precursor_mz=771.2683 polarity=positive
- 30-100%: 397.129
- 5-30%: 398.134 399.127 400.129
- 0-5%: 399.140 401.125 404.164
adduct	[2M+Na]+
neutral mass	374.1397
formula	C20H23ClN2O3
instrument	Bruker timsTOF Pro 2
collision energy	60 eV
ccs	260.1
